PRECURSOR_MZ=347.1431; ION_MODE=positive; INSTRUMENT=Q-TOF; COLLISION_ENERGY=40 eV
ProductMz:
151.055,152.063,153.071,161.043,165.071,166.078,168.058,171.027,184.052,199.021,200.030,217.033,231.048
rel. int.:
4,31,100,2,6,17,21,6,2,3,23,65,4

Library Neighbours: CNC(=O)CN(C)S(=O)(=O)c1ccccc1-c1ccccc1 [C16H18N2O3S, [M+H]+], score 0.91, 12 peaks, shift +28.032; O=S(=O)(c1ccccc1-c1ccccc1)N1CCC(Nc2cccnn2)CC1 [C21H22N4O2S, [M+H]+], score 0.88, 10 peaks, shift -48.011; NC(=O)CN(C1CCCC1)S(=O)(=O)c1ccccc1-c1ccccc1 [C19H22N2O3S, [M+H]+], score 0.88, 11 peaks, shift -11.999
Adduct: [M+H]+
Neutral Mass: 346.1351
Formula: C18H22N2O3S
Smiles: CCNC(=O)CN(CC)S(=O)(=O)c1ccccc1-c1ccccc1
